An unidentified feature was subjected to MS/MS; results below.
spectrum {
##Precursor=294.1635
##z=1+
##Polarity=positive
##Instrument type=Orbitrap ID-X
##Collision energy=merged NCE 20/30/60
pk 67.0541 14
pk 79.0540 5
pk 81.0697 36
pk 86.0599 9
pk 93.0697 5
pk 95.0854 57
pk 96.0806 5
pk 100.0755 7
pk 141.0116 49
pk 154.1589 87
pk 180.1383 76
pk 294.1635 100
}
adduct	[M+H]+
formula	C15H23N3OS
smiles	Cc1csc(NC(=O)N2CCCC3(CCCCC3)C2)n1
